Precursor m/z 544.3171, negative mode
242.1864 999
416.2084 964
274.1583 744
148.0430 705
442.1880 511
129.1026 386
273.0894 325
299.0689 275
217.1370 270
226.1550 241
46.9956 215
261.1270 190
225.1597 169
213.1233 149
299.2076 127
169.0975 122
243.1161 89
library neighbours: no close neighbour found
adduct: [M-H]-
formula: C25H47N5O6S
fragments: 274.1583 C12H24N3O2S-, 242.1864 C12H24N3O2-, 226.1550 C11H20N3O2-, 217.1370 C10H21N2OS-, 46.9956 CH3S-
instrument: Orbitrap ID-X
collision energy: NCE 45
